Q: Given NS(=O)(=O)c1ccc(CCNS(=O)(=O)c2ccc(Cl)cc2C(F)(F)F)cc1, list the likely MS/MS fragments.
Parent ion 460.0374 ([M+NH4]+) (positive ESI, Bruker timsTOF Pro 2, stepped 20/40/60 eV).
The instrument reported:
(103.0548, 9) (123.0612, 10) (184.0435, 20) (187.0225, 8) (226.9544, 19) (269.0348, 61) (285.0288, 13) (332.9959, 8) (425.9846, 100) (443.0117, 99) (444.0040, 42) (460.0369, 15)
